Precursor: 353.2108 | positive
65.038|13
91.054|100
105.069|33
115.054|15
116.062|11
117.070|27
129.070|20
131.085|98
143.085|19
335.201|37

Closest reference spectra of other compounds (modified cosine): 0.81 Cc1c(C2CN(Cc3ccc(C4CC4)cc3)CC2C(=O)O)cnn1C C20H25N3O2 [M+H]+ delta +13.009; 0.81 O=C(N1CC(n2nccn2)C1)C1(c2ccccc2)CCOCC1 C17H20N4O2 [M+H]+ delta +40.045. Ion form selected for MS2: [M+H-2H2O]+. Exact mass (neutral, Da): 388.2250. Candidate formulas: C21H34F2O2S (-0.3 ppm), C23H32O5 (-0.8 ppm), C24H36S2 (-3.1 ppm), C16H29FN6O4 (+3.1 ppm), C13H34Cl2N8O (+3.6 ppm); 26 CHNOPSFCl formulas within 5 ppm. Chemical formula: C23H32O5. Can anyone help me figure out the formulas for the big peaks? 335.201 C23H27O2+; 131.085 C10H11+; 117.070 C9H9+; 105.069 C8H9+; 91.054 C7H7+. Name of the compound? Bimatoprost Acid. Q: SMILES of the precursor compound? O=C(O)CCCC=CCC1C(O)CC(O)C1C=CC(O)CCc1ccccc1. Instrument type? Orbitrap ID-X, MSn scans merged into one pseudo-MS2. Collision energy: stepped or merged NCE 20/30/40/60.
